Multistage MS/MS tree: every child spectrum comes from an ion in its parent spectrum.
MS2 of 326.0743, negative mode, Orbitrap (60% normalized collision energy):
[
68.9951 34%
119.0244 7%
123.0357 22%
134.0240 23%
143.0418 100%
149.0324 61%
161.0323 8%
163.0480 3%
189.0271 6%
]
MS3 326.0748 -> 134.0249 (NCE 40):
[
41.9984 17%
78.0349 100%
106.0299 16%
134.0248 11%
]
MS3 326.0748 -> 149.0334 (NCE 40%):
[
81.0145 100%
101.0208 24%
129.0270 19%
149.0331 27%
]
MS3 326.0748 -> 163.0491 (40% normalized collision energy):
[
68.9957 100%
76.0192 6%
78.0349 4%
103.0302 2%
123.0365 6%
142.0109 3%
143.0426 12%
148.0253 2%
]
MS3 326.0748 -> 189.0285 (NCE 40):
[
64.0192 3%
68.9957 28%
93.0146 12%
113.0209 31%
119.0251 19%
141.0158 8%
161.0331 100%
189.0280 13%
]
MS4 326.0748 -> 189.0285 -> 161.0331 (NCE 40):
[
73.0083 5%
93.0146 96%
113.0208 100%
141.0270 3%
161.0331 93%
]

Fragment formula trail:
C14H11F3N3O3- -(C7H7F3N2O)-> C7H4NO2-
C14H11F3N3O3- -(C9H7NO3)-> C5H4F3N2-
C14H11F3N3O3- -(C8H5NO3)-> C6H6F3N2-
C14H11F3N3O3- -(C7H7NO2)-> C7H4F3N2O- -(CO)-> C6H4F3N2-
adduct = [M-H]-
formula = C14H12F3N3O3
name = N-(1,3-benzodioxol-5-yl)-2-[5-methyl-3-(trifluoromethyl)-1H-pyrazol-1-yl]acetamide
smiles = Cc1cc(C(F)(F)F)nn1CC(=O)Nc1ccc2c(c1)OCO2
